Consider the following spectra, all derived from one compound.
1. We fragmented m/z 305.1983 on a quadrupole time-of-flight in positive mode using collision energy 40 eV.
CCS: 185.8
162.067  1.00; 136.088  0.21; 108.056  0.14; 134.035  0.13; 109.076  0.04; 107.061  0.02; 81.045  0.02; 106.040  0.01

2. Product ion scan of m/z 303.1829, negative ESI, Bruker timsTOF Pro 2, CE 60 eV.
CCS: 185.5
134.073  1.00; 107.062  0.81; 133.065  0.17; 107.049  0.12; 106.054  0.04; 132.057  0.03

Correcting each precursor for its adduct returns 304.1910 from 305.1983 as [M+H]+, 304.1902 from 303.1829 as [M-H]-.
- Candidate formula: C16H24N4O2
- Identify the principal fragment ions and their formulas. from the [M-H]- precursor, 134.073 C7H8N3-; 132.057 C7H6N3-; 107.062 C6H7N2-; 107.049 C7H7O-; 106.054 C6H6N2-
- Structure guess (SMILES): N(C(=O)Nc1cnc(C2CC2)nc1)C1CC(C)(C)OC1(C)C
